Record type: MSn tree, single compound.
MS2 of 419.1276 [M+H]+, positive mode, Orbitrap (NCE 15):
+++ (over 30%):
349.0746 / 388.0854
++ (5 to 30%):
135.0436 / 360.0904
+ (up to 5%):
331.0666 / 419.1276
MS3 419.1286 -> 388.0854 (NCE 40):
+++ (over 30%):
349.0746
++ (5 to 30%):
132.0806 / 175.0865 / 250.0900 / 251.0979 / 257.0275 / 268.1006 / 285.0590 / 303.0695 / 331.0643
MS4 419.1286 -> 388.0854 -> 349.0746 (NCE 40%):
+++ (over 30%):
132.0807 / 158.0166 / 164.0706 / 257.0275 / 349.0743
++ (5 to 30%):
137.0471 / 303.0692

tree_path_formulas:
C20H21ClFN4O3+ -(CH5N)-> C19H16ClFN3O3+ -(C2HN)-> C17H15ClFN2O3+
What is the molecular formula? C20H20ClFN4O3
Can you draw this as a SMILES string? c1(C(=O)NCC(=O)NC)cccc(NC2CCN(c3ccc(Cl)c(F)c3)C2=O)c1
